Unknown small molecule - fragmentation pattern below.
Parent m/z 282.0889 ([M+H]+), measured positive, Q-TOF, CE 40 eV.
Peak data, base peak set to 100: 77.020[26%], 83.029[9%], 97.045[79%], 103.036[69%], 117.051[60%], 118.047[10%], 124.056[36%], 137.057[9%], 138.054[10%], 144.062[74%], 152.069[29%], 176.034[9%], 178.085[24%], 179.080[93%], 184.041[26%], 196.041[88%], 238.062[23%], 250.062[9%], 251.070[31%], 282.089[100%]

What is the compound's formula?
C10H14F3N3OS
Connectivity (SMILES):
COCc1nnc(N2CCC(C(F)(F)F)CC2)s1
